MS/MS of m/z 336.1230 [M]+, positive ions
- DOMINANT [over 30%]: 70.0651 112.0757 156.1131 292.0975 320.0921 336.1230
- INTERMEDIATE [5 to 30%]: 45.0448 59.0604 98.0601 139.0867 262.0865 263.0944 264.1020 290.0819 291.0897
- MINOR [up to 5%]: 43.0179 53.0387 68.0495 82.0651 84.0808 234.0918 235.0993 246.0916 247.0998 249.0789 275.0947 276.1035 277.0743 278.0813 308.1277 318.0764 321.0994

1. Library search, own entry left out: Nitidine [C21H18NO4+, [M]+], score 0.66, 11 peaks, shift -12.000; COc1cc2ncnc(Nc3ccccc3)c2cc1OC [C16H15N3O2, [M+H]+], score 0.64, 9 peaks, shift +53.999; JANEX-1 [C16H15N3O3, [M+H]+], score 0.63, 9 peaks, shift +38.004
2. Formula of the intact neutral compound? C20H18NO4+
3. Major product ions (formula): 320.0921 C19H14NO4+; 292.0975 C18H14NO3+; 264.1020 C17H14NO2+
4. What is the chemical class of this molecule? Protoberberine alkaloids and derivatives
5. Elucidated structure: COc1cc2c(cc1OC)-c1cc3ccc4c(c3c[n+]1CC2)OCO4
6. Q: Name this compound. Epiberberine
7. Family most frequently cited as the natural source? Ranunculaceae
8. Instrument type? Orbitrap ID-X
9. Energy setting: stepped or merged NCE 20/60
